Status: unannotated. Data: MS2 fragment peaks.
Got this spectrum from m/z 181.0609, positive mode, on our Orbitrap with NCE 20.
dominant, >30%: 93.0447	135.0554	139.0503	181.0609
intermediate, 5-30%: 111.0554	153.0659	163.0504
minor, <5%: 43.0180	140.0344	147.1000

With [M+H]+ as the ion type, we get M = 181.0609 - 1.0073 = 180.0536.
Candidates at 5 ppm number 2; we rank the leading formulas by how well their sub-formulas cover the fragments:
C8H8N2O3 +0.7 ppm, 99%
C6H10F2N2S +1.9 ppm, 1%
Evidence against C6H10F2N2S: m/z 135.0554 is matched only by C7H7N2O+ from C8H8N2O3.
Best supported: C8H8N2O3, mass error +0.7 ppm, RDBE 6.
Assigned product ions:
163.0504 C8H7N2O2+, loss of water (H2O)
153.0659 C7H9N2O2+, loss of carbon monoxide (CO)
139.0503 C6H7N2O2+, loss of ketene (C2H2O)
135.0554 C7H7N2O+, loss of formic acid (or H2O + CO) (CH2O2)
111.0554 C5H7N2O+, loss of C3H2O2
93.0447 C5H5N2+, loss of C3H4O3
Matched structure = 6-Acetamidopicolinic acid, C8H8N2O3, C(=O)(O)c1cccc(NC(C)=O)n1
